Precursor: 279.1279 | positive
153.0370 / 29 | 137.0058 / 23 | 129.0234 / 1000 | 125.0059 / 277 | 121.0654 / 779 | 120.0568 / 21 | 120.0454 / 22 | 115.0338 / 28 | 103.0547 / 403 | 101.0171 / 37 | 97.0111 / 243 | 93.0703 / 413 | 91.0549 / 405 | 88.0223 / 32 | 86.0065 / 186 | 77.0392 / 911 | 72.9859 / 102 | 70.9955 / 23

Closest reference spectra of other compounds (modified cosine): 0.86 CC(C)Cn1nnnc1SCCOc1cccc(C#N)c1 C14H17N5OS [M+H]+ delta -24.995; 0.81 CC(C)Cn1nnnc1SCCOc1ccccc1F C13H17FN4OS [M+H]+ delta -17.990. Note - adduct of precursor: [M+H]+. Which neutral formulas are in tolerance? C13H18N4OS (+1.8 ppm), C10H19FN4O2S (-2.3 ppm), C12H20ClFN2O2 (+3.2 ppm), C11H20FN2O3P (+3.8 ppm), C10H16F2N4O3 (+5.7 ppm); 21 CHNOPSFCl formulas within 10 ppm. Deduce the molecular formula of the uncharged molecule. C13H18N4OS. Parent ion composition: C13H19N4OS+. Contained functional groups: thioether, benzene ring. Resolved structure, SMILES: CC(C)Cn1nnnc1SCCOc1ccccc1. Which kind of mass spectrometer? Bruker timsTOF Pro 2. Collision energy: 40 eV. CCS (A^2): 164.4.
